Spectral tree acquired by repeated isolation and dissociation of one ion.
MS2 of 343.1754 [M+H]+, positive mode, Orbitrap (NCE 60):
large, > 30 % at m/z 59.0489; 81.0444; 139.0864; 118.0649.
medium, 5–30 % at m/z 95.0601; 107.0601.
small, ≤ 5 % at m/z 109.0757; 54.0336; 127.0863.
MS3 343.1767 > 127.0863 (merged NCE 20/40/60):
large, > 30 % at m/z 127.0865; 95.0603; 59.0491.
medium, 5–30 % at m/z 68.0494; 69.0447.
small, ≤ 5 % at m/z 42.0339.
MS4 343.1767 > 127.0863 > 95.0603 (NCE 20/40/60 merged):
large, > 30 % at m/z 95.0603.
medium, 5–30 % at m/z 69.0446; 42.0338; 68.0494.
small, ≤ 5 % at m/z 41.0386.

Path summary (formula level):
C18H23N4O3+ -(C12H12N2O2)-> C6H11N2O+ -(CH4O)-> C5H7N2+
{"formula": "C18H22N4O3", "smiles": "CC(=O)N1c2ccccc2CC1C(=O)NCc1cnn(CCOC)c1"}
